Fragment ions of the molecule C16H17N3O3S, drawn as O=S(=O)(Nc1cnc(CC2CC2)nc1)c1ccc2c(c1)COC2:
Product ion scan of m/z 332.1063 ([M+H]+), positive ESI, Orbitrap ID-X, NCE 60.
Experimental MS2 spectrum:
[107.060 443]; [108.055 999]; [109.063 481]; [121.076 334]; [122.083 617]; [134.071 909]; [148.087 989]; [149.094 941]
